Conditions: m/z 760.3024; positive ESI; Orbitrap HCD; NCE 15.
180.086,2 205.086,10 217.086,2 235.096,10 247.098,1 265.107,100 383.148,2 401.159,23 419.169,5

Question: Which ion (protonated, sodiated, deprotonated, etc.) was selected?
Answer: [M+NH4]+
Question: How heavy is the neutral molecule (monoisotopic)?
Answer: 742.2684
Question: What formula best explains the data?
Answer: C34H46O18
Question: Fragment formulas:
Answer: 419.169 C22H27O8+; 401.159 C22H25O7+; 265.107 C14H17O5+; 235.096 C13H15O4+; 205.086 C12H13O3+
Question: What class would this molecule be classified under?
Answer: Lignans, neolignans and related compounds / Lignan glycosides
Question: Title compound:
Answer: Liriodendrin
Question: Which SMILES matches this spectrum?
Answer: COc1cc(C2OCC3C(c4cc(OC)c(OC5OC(CO)C(O)C(O)C5O)c(OC)c4)OCC23)cc(OC)c1OC1OC(CO)C(O)C(O)C1O
Question: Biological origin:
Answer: Eleutherococcus senticosus, Viscum album, among others
